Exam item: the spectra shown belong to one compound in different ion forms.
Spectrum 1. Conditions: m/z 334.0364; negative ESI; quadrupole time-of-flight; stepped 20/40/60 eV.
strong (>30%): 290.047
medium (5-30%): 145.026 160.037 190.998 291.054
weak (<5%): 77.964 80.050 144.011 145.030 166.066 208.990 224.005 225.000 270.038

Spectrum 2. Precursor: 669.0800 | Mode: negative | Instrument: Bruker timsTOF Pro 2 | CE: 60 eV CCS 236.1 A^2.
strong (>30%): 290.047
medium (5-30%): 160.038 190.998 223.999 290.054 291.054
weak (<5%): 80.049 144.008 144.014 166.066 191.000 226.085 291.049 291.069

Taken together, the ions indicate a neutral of 335.0437 from 334.0364 as [M-H]-, 335.0436 from 669.0800 as [2M-H]-.
formula	C13H12F3NO4S
fragments	from the [M-H]- precursor, 290.047 C12H11F3NO2S-, 145.026 C7H4F3-, 77.964 NO2S-
smiles	O=C(O)c1ccc(C(F)(F)F)cc1S(=O)(=O)NC1C=CCC1
